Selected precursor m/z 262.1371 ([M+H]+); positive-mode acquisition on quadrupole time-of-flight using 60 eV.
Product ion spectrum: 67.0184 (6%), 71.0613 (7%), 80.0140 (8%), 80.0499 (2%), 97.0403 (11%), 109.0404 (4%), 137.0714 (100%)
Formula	C11H17F2N3O2
Smiles	C(F)(F)C(C)(O)CNCc1cc2n(n1)CCCO2
Name	1,1-difluoro-2-methyl-3-[({5H,6H,7H-pyrazolo[3,2-b][1,3]oxazin-2-yl}methyl)amino]propan-2-ol
